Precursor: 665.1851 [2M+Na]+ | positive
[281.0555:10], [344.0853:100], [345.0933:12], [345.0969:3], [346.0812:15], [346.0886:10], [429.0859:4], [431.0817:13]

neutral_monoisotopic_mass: 321.0970
Anyone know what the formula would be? C15H19N3OS2
Ion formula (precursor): C30H38N6NaO2S4+
Which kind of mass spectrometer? Bruker timsTOF Pro 2
Collision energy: 20 eV
CCS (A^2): 236.5
